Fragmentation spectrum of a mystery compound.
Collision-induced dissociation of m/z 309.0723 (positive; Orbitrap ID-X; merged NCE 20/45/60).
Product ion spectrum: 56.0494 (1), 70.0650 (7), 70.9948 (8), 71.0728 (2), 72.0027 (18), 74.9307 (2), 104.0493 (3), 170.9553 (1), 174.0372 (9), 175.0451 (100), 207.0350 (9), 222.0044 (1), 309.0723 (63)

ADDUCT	[M+H]+
NEUTRAL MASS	308.0653
FORMULA	C14H16N2O2S2
RDBE	8
GROUPS	sulfonamide, benzene ring, thiazole
SMILES	Cc1csc(-c2ccc(S(=O)(=O)NC3(C)CC3)cc2)n1
